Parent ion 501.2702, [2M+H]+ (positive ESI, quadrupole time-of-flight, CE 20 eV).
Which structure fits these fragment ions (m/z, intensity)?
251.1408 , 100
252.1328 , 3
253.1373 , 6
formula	C13H18N2O3
